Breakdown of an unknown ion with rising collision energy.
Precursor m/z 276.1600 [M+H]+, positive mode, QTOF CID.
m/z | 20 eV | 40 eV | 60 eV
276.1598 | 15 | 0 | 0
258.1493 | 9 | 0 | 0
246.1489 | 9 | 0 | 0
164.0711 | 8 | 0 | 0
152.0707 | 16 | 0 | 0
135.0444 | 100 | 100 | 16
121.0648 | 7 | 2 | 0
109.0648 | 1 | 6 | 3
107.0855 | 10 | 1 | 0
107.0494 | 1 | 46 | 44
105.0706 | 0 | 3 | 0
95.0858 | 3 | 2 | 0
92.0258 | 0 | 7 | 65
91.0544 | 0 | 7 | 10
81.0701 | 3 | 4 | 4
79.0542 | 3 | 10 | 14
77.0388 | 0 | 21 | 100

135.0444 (C8H7O2+) is most intense at low collision energy but is overtaken by 77.0388 (C6H5+) at high collision energy.
Based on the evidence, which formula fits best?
C16H21NO3
Annotation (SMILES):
COc1cccc(C(=O)NCC2CC23CCOCC3)c1
